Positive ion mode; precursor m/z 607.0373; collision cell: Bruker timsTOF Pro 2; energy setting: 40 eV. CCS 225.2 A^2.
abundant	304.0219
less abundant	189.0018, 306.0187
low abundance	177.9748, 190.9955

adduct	[2M+H]+
formula	C10H10FN3O3S2
fragments	304.0219 C10H11FN3O3S2+; 189.0018 C7H6FO3S+
smiles	COc1ccc(S(=O)(=O)Nc2nnc(C)s2)c(F)c1
